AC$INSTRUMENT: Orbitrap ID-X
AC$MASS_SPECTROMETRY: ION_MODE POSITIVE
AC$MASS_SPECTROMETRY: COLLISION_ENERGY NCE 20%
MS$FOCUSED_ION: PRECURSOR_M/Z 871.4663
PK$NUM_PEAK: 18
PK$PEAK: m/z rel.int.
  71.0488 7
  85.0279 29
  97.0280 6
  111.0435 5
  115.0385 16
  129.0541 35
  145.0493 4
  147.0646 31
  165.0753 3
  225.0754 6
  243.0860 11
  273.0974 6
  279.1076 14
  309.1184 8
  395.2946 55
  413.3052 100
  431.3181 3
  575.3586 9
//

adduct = [M+H]+
formula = C44H70O17
fragments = 413.3052 C27H41O3+, 395.2946 C27H39O2+, 147.0646 C6H11O4+, 129.0541 C6H9O3+, 85.0279 C4H5O2+
class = Lipids and lipid-like molecules / Steroids and steroid derivatives
np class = Terpenoids / Steroids / Spirostane steroids
smiles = CC1CCC2(OC1)OC1CC3C4CC=C5CC(OC6OC(CO)C(OC7OC(CO)C(O)C7O)C(O)C6OC6OC(C)C(O)C(O)C6O)CCC5(C)C4CCC3(C)C1(O)C2C
name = PolyphyllinH
main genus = Paris
